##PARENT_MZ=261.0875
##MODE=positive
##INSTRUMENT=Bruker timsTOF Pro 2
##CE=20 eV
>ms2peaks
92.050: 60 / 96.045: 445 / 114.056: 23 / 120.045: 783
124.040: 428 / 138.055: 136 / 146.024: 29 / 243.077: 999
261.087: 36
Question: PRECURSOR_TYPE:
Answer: [M+H]+
Question: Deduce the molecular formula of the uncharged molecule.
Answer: C13H12N2O4
Question: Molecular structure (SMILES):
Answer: Cc1cc(CC(=O)Nc2cccc(C(=O)O)c2)no1
